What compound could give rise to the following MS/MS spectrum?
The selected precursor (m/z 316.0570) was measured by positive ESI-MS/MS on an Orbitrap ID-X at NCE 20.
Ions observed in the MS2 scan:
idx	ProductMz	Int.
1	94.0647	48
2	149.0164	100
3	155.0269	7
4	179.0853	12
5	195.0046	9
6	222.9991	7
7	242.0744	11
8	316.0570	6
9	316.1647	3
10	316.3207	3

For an [M+H]+ ion, the uncharged species has mass 316.0570 - 1.0073 = 315.0497 Da.
Of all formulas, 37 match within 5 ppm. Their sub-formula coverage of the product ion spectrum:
C15H13N3OS2 -0.9 ppm, 100%
C13H15FNO3PS +0.9 ppm, 100%
C12H11F2N3O3S +2.6 ppm, 95%
C10H16F2NO4PS -2.7 ppm, 100%
C12H14FN3O2S2 -4.5 ppm, 100%
Fragment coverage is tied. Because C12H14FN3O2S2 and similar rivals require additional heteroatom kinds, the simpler C15H13N3OS2 is chosen (-0.9 ppm; RDBE 11).
My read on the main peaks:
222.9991 C9H7N2OS2+, loss of C6H7N
195.0046 C8H7N2S2+, loss of C7H7NO
149.0164 C7H5N2S+, loss of C8H9NOS
94.0647 C6H8N+, loss of C9H6N2OS2
Give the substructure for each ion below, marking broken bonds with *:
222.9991 *C(=O)CSCc1ccc2nsnc2c1
195.0046 *CSCc1ccc2nsnc2c1
149.0164 *Cc1ccc2nsnc2c1
94.0647 *Nc1ccccc1
ID: O=C(CSCc1ccc2nsnc2c1)Nc1ccccc1  FORMULA: C15H13N3OS2
